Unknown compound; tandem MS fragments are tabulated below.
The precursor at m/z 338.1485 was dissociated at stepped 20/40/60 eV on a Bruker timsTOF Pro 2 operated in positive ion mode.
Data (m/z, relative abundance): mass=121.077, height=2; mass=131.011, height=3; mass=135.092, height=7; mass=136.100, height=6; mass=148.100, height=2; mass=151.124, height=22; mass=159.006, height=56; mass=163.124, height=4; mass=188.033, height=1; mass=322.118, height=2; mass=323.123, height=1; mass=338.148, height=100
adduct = [M+H]+
formula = C17H18F3N3O
smiles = CC(C)c1nc2c(n1C)CCN(C(=O)c1c(F)cc(F)cc1F)C2
name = 1-methyl-2-(propan-2-yl)-5-(2,4,6-trifluorobenzoyl)-1H,4H,5H,6H,7H-imidazo[4,5-c]pyridine
